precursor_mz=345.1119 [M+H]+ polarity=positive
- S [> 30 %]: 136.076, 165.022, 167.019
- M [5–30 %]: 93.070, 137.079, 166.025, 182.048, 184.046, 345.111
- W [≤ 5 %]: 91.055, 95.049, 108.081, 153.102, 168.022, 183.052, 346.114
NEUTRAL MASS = 344.1040
FORMULA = C17H17ClN4O2
RDBE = 11
GROUPS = amide, lactam, benzene ring, imidazole, aryl chloride
SMILES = N1C(=O)C2CC3CC2C1(C(=O)NCc1nc2cc(Cl)ccc2[nH]1)C3
NAME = N-[(5-chloro-1H-1,3-benzodiazol-2-yl)methyl]-5-oxo-4-azatricyclo[4.2.1.0,3,7]nonane-3-carboxamide
INSTRUMENT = Bruker timsTOF Pro 2
COLLISION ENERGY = 40 eV
CCS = 188.0
